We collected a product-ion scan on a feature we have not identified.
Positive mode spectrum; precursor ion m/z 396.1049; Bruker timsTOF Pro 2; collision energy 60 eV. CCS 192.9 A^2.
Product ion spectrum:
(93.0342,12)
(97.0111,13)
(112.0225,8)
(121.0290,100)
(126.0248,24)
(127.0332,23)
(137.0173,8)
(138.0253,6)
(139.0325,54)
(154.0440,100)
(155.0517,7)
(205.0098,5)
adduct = [M+H]+
neutral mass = 395.0973
fragments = 154.0440 C6H8N3S+; 139.0325 C6H7N2S+; 121.0290 C7H5O2+
formula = C17H21N3O4S2
smiles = CC(C)Oc1ccccc1C(=O)N1CCc2nc(NS(C)(=O)=O)sc2C1
